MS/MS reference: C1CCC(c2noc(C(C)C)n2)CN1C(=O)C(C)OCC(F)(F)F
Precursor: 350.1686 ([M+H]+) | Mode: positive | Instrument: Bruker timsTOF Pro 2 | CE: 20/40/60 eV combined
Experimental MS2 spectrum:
#Product m/z	RA
126.103	100
196.145	91
350.169	76
280.127	36
127.037	34
222.161	13
109.077	11
250.156	10
180.114	7
Collision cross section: 170.4
